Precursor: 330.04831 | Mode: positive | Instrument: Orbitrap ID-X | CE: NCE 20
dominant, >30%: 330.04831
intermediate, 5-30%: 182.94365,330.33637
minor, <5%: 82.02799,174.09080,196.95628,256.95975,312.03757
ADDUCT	[M+H]+
NEUTRAL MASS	329.0415
PRECURSOR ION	C17H17BrNO+
FRAGMENTS	182.94365 C7H4BrO+
FORMULA	C17H16BrNO
RDBE	10
GROUPS	amide, benzene ring, aryl bromide
SMILES	O=C(Nc1cccc2c1CCCC2)c1ccc(Br)cc1
